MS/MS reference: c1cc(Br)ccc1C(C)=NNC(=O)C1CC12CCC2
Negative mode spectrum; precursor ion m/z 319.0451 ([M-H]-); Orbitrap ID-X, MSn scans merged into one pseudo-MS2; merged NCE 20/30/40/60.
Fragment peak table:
41.9980,9 = CNO-|50.0033,3 = C3N-|78.9183,100 = Br-|107.0247,5|210.9863,8 = C8H8BrN2-|301.0330,37 = C15H14BrN2-|319.0435,64 = C15H16BrN2O-
